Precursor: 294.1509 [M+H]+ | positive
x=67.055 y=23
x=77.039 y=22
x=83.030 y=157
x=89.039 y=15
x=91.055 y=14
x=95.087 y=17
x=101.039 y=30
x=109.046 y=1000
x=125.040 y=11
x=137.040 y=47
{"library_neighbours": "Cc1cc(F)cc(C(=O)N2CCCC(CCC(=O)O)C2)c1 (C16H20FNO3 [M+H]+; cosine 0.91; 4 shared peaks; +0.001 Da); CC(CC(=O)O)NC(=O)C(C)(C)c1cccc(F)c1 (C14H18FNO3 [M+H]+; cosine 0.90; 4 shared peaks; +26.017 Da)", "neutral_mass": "293.1427", "formula": "C16H20FNO3", "fragments": "137.040 C8H6FO+; 109.046 C7H6F+; 83.030 C5H4F+", "smiles": "CC1CCC(CO)CN1C(=O)C1Cc2cc(F)ccc2O1", "instrument": "Bruker timsTOF Pro 2", "collision_energy": "60 eV", "ccs": "167.2"}
